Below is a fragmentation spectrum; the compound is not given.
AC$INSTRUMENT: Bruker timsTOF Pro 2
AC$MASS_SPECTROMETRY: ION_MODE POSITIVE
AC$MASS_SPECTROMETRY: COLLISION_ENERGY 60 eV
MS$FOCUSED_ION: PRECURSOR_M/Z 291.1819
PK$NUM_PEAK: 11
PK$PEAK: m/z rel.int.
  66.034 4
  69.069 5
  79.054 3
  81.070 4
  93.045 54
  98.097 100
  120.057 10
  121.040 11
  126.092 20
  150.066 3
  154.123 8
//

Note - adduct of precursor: [M+H]+
Determine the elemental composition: C15H22N4O2
In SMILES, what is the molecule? O=C(NCCCN1CCCCCC1=O)c1cnc(C)cn1
